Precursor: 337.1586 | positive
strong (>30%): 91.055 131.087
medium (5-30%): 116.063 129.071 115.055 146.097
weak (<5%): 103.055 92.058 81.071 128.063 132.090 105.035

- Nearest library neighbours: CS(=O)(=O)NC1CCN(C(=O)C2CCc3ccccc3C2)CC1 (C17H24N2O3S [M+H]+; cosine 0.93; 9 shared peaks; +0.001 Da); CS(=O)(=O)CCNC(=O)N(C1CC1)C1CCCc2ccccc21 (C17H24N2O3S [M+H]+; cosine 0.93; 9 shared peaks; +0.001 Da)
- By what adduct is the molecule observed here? [M+H]+
- Formula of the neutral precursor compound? C17H24N2O3S
- Elemental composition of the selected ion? C17H25N2O3S+
- Fragment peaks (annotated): 146.097 C10H12N+, 131.087 C10H11+, 129.071 C10H9+, 116.063 C9H8+, 115.055 C9H7+, 103.055 C8H7+, 91.055 C7H7+, 81.071 C6H9+
- Signature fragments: 91.055 = benzyl/tropylium
- Annotation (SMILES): C1(CNC(=O)N2CCC(c3ccccc3)C2)CCS(=O)(=O)CC1
- Instrument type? Bruker timsTOF Pro 2
- Energy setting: 60 eV
- Collision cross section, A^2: 184.2
